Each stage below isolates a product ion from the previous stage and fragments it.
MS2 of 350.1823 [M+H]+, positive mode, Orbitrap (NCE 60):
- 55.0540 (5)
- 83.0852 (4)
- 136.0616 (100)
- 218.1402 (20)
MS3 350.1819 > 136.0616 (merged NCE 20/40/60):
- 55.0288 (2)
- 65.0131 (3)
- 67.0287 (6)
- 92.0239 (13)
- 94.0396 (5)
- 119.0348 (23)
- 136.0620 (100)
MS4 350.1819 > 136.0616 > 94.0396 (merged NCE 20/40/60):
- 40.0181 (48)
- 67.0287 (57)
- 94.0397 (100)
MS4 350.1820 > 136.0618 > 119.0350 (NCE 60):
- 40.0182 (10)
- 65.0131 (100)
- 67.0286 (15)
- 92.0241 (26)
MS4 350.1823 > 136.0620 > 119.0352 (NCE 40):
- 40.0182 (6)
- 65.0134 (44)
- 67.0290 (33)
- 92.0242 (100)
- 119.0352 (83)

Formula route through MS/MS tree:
C16H24N5O4+ -(C11H18O4)-> C5H6N5+ -(CH2N2)-> C4H4N3+
C16H24N5O4+ -(C11H18O4)-> C5H6N5+ -(H3N)-> C5H3N4+
C16H24N5O4+ -(C11H18O4)-> C5H6N5+ -(H3N)-> C5H3N4+
1. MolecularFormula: C16H23N5O4
2. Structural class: Nucleosides, nucleotides, and analogues / Purine nucleosides
3. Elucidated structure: OCC1OC(n2cnc3c(NC4CCCCC4)ncnc32)C(O)C1O
4. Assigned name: N6-Cyclohexyladenosine
